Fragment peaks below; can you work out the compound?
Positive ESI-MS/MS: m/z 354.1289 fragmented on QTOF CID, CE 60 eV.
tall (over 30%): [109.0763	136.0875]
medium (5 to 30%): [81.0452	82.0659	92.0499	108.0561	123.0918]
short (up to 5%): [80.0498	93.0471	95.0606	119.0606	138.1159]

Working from [M+H]+: M = 354.1289 - 1.0073 = 353.1216 Da.
Formula: C16H20FN3O3S, +1.9 ppm, RDBE 8 (one of 83 candidates at 10 ppm).
Working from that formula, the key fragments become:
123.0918 C7H11N2+, loss of C9H10FNO3S
119.0606 C7H7N2+, loss of C9H14FNO3S
80.0498 C5H6N+, loss of C11H15FN2O3S
Fragmentation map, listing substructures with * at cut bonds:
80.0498 *c1ccc(*)nc1
Our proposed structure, CCN(CC)c1ccc(NS(=O)(=O)c2ccc(OC)cc2F)cn1, matches the formula C16H20FN3O3S.
